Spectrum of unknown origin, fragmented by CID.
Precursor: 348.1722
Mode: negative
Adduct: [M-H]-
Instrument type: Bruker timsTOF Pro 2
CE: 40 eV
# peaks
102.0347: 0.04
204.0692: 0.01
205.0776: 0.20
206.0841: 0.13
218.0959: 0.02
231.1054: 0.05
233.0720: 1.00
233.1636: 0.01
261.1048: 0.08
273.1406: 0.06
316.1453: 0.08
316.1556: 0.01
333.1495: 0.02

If [M-H]- is correct, the neutral compound is 348.1722 + 1.0073 = 349.1795 Da.
Candidates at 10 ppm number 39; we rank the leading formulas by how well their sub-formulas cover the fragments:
C21H23N3O2 +1.3 ppm, 99%
C13H24F5N3O2 +1.7 ppm, 97%
C19H28NO3P -3.4 ppm, 96%
C14H28F4NO2P +0.3 ppm, 93%
C13H27N5O4S +3.2 ppm, 93%
Best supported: C21H23N3O2, mass error +1.3 ppm, RDBE 12.
What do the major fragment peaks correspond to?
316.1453 C20H18N3O-, loss of methanol (CH4O)
261.1048 C17H13N2O-, loss of C4H9NO
233.0720 C15H9N2O-, loss of C6H13NO
206.0841 C14H10N2-, loss of C7H12NO2
205.0776 C14H9N2-, loss of C7H13NO2
Substructures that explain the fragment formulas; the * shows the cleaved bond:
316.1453 *N1CCC(C(=O)Nc2c(-c3ccccc3)[nH]c3ccccc23)CC1
233.0720 *C(=O)Nc1c(-c2ccccc2)[nH]c2ccccc12
206.0841 *Nc1c(-c2ccccc2)[nH]c2ccccc12
205.0776 *Nc1c(-c2ccccc2)[nH]c2ccccc12
Output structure CON1CCC(C(=O)Nc2c(-c3ccccc3)[nH]c3ccccc23)CC1, formula C21H23N3O2.
